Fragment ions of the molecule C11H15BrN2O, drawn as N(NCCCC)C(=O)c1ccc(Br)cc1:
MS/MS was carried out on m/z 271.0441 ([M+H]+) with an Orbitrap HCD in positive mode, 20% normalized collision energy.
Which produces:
Big peaks, > 30 %: m/z 214.982, 271.045
Mid-size peaks, 5–30 %: m/z 182.944, 59.024, 57.070
Small peaks, ≤ 5 %: m/z 45.045
